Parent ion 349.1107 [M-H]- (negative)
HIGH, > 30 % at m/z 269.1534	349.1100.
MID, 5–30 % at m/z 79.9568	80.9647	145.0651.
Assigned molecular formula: C18H22O5S. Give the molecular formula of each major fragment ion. 269.1534 C18H21O2-; 145.0651 C10H9O-; 80.9647 HO3S-; 79.9568 O3S-. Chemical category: Lipids and lipid-like molecules > Steroids and steroid derivatives > Sulfated steroids. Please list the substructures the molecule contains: ketone, sulfate ester, benzene ring, steroid-type tetracycle. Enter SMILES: c1cc2c(cc1OS(=O)(=O)O)CCC1C2CCC2(C)C(=O)CCC12. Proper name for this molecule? Estrone sulfate. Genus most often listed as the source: Homo. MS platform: Orbitrap ID-X. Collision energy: NCE 20/45/60 merged.
